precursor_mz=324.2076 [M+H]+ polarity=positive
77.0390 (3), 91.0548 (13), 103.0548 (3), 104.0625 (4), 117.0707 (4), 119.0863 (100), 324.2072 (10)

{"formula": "C20H25N3O", "fragments": "119.0863 C9H11+, 117.0707 C9H9+, 104.0625 C8H8+, 91.0548 C7H7+", "groups": "amide; tertiary amine; benzene ring; pyridine", "name": "1-[(2,4-dimethylphenyl)methyl]-4-(pyridine-4-carbonyl)-1,4-diazepane", "smiles": "Cc1ccc(CN2CCCN(C(=O)c3ccncc3)CC2)c(C)c1", "instrument": "Bruker timsTOF Pro 2", "collision_energy": "stepped 20/40/60 eV", "ccs": "178.9"}
